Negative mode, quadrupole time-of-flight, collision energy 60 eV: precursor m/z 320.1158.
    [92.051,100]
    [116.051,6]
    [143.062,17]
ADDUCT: [M-H]-
NEUTRAL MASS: 321.1226
CANDIDATE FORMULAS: C17H15N5O2 (+1.6 ppm), C11H23ClF3N3S (-7.0 ppm), C15H14F3N5 (+9.2 ppm); 47 CHNOPSFCl formulas within 10 ppm
FORMULA: C17H15N5O2
FRAGMENTS: 143.062 C9H7N2-, 92.051 C6H6N-
GROUPS: amide; urea; benzene ring; pyrazole
SMILES: NC(=O)Nc1ccc(NC(=O)c2ccn(-c3ccccc3)n2)cc1
